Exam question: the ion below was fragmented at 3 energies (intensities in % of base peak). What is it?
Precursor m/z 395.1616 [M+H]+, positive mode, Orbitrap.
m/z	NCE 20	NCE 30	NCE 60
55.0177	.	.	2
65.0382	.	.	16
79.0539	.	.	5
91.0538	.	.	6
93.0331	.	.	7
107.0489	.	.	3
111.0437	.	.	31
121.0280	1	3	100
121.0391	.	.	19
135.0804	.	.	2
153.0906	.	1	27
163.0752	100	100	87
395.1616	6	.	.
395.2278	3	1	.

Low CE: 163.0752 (C10H11O2+) most intense. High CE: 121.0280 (C7H5O2+) most intense.
Q: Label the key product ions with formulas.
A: 163.0752 C10H11O2+, 121.0280 C7H5O2+, 65.0382 C5H5+
Q: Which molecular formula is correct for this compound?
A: C22H22N2O5
Q: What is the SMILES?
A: CCCOc1cccc(C(=O)Nc2cc(NC(=O)c3ccco3)ccc2OC)c1
